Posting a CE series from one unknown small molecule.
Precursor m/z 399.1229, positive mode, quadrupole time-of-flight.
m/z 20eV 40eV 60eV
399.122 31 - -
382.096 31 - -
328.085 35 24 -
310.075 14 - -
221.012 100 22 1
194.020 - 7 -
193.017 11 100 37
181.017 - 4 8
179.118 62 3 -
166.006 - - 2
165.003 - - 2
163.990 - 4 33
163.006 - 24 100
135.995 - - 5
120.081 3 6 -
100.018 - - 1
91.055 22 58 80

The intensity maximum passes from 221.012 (C10H6ClN2O2+) at low energy to 163.006 (C8H4ClN2+) at high energy.
Adduct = [M+H]+
Fragments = 382.096 C20H17ClN3O3+; 328.085 C17H15ClN3O2+; 310.075 C17H13ClN3O+; 221.012 C10H6ClN2O2+; 193.017 C9H6ClN2O+; 179.118 C10H15N2O+; 163.990 C8H3ClNO+; 163.006 C8H4ClN2+
Formula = C20H19ClN4O3
Smiles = NC(=O)CCN(Cc1ccccc1)C(=O)Cn1cnc2cc(Cl)ccc2c1=O
